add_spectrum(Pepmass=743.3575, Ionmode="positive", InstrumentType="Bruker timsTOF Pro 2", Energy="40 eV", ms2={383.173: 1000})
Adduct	[2M+Na]+
Neutral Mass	360.1838
Formula	C23H24N2O2
Fragments	383.173 C23H24N2NaO2+
